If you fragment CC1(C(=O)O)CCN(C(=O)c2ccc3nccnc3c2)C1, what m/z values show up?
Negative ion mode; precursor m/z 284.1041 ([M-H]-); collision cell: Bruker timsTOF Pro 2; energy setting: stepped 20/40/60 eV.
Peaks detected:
129.046:608 172.052:46 185.059:141 240.114:999 284.105:550
CCS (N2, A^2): 171.6
